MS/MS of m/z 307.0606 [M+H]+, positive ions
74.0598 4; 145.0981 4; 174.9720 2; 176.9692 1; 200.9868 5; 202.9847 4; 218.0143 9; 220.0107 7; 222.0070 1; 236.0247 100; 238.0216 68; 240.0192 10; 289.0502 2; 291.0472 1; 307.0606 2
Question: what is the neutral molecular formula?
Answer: C12H16Cl2N2O3
Question: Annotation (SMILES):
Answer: CCNC(=O)NCC(O)COc1cccc(Cl)c1Cl
Question: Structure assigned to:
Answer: 1-[3-(2,3-dichlorophenoxy)-2-hydroxypropyl]-3-ethylurea
Question: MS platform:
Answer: Bruker timsTOF Pro 2
Question: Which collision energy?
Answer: 20 eV
Question: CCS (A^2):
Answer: 166.5
